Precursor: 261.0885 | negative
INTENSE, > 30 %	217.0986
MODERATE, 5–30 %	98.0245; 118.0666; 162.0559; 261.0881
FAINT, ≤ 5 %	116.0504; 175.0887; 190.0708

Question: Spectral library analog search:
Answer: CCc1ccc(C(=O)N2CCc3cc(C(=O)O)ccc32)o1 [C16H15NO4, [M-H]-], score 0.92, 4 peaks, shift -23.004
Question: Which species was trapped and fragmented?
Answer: [M-H]-
Question: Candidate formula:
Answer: C13H14N2O4
Question: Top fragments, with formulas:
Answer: 217.0986 C12H13N2O2-; 118.0666 C8H8N-; 98.0245 C4H4NO2-
Question: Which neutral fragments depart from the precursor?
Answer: CO2 (carbon dioxide) to 217.0986
Question: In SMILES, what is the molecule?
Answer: CC(=O)NCC(=O)N1CCc2cc(C(=O)O)ccc21
Question: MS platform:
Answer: Bruker timsTOF Pro 2
Question: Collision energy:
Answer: 20 eV
Question: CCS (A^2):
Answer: 170.7
